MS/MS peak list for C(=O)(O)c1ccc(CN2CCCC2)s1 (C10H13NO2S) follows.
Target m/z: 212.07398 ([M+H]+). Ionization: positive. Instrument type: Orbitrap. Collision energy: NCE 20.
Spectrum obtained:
70.06481 11
97.01037 14
141.00030 100
212.07413 25
